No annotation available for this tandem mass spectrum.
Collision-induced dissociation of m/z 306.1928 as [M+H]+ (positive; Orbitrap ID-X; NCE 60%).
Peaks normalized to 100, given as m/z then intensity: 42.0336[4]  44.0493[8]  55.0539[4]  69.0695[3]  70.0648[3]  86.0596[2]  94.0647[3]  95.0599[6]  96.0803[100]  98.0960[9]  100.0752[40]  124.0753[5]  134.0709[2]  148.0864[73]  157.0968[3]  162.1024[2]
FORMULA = C15H23N5O2
SMILES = O=C(CN1CCC(Nc2ccncn2)CC1)N1CCOCC1
